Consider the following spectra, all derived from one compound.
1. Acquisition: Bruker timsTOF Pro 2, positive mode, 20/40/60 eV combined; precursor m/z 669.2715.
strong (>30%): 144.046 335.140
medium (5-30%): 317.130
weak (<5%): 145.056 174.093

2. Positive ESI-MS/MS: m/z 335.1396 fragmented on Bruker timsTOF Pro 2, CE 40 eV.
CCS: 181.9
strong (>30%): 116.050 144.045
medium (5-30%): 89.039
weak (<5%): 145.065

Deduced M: 334.1321 from 669.2715 as [2M+H]+, 334.1323 from 335.1396 as [M+H]+.
- Determine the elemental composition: C20H18N2O3
- Fragment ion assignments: from the [2M+H]+ precursor, 335.140 C20H19N2O3+, 317.130 C20H17N2O2+, 174.093 C11H12NO+, 144.046 C9H6NO+
- Can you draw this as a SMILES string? N#CCc1cccc(C(=O)N2CC(C(=O)O)C(c3ccccc3)C2)c1
- What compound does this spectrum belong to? rac-(3R,4S)-1-[3-(cyanomethyl)benzoyl]-4-phenylpyrrolidine-3-carboxylic acid
